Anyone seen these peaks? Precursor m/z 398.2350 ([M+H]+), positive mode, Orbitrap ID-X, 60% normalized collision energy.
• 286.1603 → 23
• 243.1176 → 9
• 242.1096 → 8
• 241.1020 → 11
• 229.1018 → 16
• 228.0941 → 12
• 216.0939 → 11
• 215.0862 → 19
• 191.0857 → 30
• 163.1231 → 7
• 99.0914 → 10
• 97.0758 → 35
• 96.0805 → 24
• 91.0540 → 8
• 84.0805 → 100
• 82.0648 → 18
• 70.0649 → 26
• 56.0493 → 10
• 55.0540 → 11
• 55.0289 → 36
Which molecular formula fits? C25H27N5
Which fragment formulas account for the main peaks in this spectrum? 286.1603 C21H20N+; 229.1018 C18H13+; 215.0862 C17H11+; 191.0857 C15H11+; 96.0805 C6H10N+; 84.0805 C5H10N+; 82.0648 C5H8N+; 70.0649 C4H8N+
Q: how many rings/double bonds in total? 15
Any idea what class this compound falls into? Dibenzocycloheptenes
Molecular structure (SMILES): c1cccc2c1C=Cc1ccccc1C2=C1CCN(CCCCc2nn[nH]n2)CC1
So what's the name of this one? AT-56
